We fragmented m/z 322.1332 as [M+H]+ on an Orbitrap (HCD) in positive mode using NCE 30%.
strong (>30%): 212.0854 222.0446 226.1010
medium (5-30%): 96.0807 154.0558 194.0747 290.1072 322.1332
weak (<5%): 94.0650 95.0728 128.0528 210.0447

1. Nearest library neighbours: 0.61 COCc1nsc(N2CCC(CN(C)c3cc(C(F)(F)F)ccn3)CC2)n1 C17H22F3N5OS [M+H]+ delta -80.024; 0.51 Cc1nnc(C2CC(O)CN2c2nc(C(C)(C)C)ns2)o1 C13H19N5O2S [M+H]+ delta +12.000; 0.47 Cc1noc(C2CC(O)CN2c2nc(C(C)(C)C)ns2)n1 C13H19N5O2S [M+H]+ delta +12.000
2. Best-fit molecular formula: C14H19N5O2S
3. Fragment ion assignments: 290.1072 C13H16N5OS+; 226.1010 C10H16N3OS+; 212.0854 C9H14N3OS+; 154.0558 C7H10N2S+; 96.0807 C6H10N+
